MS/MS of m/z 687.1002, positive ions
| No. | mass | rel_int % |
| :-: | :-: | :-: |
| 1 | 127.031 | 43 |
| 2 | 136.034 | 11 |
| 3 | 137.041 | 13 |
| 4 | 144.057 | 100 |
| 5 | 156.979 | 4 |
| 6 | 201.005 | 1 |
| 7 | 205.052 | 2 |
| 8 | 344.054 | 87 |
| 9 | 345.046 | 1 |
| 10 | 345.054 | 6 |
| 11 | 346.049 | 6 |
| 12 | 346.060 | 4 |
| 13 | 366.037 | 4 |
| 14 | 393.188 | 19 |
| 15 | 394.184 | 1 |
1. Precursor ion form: [2M+H]+
2. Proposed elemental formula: C13H14FN3O3S2
3. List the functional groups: amide, sulfone, thiophene, pyrazole, aryl fluoride
4. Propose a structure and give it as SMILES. N(C(=O)c1n[nH]c(C)c1F)C1CC(C)S(=O)(=O)c2sccc21
5. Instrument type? Bruker timsTOF Pro 2
6. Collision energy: stepped 20/40/60 eV
7. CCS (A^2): 243.5
